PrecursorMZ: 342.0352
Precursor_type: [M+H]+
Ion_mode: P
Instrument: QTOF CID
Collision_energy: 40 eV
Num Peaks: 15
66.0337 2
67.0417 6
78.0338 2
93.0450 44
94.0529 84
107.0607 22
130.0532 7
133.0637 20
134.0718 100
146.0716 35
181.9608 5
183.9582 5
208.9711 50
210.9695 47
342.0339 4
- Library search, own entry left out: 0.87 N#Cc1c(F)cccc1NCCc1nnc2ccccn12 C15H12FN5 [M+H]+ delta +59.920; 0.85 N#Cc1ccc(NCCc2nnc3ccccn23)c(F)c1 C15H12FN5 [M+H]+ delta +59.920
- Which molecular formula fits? C15H12BrN5
- Major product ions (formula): 208.9711 C8H6BrN2+; 146.0716 C8H8N3+; 134.0718 C7H8N3+
- Substructures: aniline nitrogen; nitrile; benzene ring; pyridine; aryl bromide
- Assigned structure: N#Cc1cc(Br)ccc1NCCc1nnc2ccccn12
